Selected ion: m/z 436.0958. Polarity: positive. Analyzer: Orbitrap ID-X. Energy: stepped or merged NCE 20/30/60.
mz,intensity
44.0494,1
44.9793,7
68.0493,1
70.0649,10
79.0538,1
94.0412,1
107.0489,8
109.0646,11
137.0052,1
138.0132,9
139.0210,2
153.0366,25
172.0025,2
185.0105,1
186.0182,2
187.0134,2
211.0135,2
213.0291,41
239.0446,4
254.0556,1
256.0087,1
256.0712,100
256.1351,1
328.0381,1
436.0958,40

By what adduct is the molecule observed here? [M+H]+
Give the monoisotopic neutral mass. 435.0887
Anyone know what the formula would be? C20H19F2N3O2S2
Note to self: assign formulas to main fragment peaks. 256.0712 C11H12F2N3S+, 213.0291 C9H7F2N2S+, 153.0366 C8H9OS+
RDB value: 12
Functional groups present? amide, methoxy, thioether, benzene ring, piperazine, thiazole, aryl fluoride
Resolved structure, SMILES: COc1ccc(SCC(=O)N2CCN(c3nc4c(F)cc(F)cc4s3)CC2)cc1
